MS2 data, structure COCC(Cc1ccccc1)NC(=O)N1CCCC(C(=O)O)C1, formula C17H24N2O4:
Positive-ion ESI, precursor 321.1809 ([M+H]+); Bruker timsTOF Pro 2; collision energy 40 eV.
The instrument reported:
- dominant (over 30%): 128.071, 84.081
- intermediate (5 to 30%): 289.155, 130.087, 117.071, 112.076, 91.055
- minor (up to 5%): 134.097
